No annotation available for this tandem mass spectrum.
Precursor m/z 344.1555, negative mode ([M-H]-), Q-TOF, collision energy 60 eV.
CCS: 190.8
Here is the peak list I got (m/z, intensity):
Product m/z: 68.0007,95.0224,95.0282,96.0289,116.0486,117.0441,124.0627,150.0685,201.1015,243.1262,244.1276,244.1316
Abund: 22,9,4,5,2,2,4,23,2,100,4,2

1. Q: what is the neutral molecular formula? C17H23N5OS
2. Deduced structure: CCCc1nnc(NC(=O)C2CCCCN2Cc2cccnc2)s1
